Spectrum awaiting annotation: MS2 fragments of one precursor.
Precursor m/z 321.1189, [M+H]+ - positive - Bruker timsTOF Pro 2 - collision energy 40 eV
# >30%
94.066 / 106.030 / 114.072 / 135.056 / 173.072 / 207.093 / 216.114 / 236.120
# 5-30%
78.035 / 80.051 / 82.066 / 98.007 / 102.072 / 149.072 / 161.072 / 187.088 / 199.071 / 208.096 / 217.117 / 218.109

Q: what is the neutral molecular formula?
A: C15H17FN4OS
Q: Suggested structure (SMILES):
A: O=C(NCC1CC(F)CN1Cc1nccs1)c1ccccn1
